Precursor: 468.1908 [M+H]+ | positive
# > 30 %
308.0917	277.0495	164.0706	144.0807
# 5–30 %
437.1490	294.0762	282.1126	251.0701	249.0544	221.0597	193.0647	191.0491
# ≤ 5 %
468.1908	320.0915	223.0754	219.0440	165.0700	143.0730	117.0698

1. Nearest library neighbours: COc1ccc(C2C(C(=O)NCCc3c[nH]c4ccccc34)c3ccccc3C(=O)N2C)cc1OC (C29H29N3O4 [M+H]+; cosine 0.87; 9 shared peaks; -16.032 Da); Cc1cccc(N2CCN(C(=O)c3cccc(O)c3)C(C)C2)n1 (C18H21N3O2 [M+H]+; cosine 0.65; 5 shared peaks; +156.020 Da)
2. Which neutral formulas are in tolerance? C28H25N3O4 (-2.1 ppm), C13H35ClN7O5PS (-2.4 ppm), C15H33NO15 (-3.2 ppm); 119 CHNOPSFCl formulas within 5 ppm
3. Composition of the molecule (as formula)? C28H25N3O4
4. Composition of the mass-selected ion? C28H26N3O4+
5. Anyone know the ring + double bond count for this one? 18
6. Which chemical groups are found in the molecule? amide, lactam, benzene ring, indole
7. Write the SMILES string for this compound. CN1C(=O)c2ccccc2C(C(=O)NCCc2c[nH]c3ccccc23)C1c1ccc2c(c1)OCO2
8. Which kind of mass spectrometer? Orbitrap ID-X
9. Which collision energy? merged NCE 20/30/60
